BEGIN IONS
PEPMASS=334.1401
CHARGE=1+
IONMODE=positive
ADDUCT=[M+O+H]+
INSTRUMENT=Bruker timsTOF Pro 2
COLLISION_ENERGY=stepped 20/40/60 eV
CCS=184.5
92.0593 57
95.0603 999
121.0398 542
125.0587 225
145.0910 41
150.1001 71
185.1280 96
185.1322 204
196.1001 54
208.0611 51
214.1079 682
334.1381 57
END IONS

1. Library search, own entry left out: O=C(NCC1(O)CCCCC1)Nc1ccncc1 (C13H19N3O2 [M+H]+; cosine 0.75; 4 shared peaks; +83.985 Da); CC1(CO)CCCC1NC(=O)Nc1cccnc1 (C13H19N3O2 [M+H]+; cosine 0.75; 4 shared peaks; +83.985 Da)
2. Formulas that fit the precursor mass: C16H19N3O4 (+1.1 ppm), C9H16F5N7 (-2.6 ppm), C16H22ClF2NO (+6.7 ppm), C7H18F3N9S (+6.7 ppm); 41 CHNOPSFCl formulas within 10 ppm
3. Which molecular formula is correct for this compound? C16H19N3O4
4. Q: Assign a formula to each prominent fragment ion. 125.0587 C7H9O2+, 121.0398 C6H5N2O+, 95.0603 C5H7N2+
5. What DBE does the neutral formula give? 9
6. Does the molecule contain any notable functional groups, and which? methoxy, urea, pyridine, morpholine, furan
7. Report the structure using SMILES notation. COCc1ccc(C2COCCN2C(=O)Nc2ccncc2)o1
8. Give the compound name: 3-[5-(methoxymethyl)furan-2-yl]-N-(pyridin-4-yl)morpholine-4-carboxamide
